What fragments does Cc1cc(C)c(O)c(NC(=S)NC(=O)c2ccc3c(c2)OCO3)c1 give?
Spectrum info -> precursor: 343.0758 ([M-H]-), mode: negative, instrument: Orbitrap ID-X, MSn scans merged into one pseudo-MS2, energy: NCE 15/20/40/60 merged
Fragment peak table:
41.9983 2 CNO-
57.9756 54 CNS-
145.0534 7
146.0613 36
160.0639 5
161.0717 8
163.0099 3 C8H5NOS-
178.0329 100 C9H8NOS-
279.0773 5
309.0879 23
